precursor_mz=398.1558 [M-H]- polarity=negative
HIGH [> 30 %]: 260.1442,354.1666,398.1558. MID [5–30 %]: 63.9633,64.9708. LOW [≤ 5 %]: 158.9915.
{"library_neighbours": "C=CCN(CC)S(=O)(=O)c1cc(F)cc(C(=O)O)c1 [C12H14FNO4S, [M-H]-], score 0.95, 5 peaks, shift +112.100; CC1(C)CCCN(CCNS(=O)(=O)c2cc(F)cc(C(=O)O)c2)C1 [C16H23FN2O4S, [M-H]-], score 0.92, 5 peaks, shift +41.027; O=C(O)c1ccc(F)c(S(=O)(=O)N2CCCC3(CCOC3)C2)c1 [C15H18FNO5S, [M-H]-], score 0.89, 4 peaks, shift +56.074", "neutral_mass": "399.1628", "formula": "C18H26FN3O4S", "fragments": "354.1666 C17H25FN3O2S-, 260.1442 C11H22N3O2S-, 64.9708 HO2S-", "smiles": "CN1CCCCC1CN1CCN(S(=O)(=O)c2cc(F)cc(C(=O)O)c2)CC1", "instrument": "Bruker timsTOF Pro 2", "collision_energy": "stepped 20/40/60 eV", "ccs": "193.2"}
